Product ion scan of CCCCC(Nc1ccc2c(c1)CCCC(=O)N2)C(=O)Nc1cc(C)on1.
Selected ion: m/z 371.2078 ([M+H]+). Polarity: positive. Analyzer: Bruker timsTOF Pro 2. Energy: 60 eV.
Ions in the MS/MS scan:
121.077 = 77.2 "C7H9N2+"
132.081 = 42.9 "C9H10N+"
147.092 = 99.0 "C9H11N2+"
173.108 = 30.4 "C11H13N2+"
176.095 = 29.2 "C10H12N2O+"
189.103 = 100.0 "C11H13N2O+"
202.110 = 89.7 "C12H14N2O+"
CCS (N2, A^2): 198.6
